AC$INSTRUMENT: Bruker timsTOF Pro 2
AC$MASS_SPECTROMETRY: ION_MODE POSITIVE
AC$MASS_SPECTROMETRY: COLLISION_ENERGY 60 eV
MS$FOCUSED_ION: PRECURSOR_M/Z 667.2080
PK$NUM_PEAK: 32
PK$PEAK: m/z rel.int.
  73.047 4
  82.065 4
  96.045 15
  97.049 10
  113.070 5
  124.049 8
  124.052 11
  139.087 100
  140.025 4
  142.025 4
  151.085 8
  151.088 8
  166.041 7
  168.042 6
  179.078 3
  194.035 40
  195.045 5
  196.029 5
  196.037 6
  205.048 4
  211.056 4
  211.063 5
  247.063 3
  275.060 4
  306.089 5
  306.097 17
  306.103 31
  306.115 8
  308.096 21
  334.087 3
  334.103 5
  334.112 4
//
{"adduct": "[2M+H]+", "formula": "C15H16ClN5O2", "rdbe": "10", "smiles": "Cn1nncc1CC(=O)NC1CCN(c2ccccc2Cl)C1=O"}
